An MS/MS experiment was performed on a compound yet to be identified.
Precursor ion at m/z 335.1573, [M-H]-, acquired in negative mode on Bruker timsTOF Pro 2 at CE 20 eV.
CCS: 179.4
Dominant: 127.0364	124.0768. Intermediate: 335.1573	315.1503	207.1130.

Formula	C18H22F2N2O2
Name	N-cyclopropyl-3-[2-(2,5-difluorophenyl)acetamido]cyclohexane-1-carboxamide
Smiles	O=C(Cc1cc(F)ccc1F)NC1CCCC(C(=O)NC2CC2)C1
